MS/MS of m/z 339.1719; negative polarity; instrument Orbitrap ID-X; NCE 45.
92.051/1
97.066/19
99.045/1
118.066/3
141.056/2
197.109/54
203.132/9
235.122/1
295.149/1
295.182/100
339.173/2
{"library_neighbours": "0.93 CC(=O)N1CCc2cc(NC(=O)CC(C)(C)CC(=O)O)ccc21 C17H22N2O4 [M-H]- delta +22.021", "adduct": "[M-H]-", "neutral_mass": "340.1787", "formula": "C20H24N2O3", "smiles": "CC(C)(CC(=O)O)CC(=O)Nc1cccc(CCc2ccncc2)c1"}
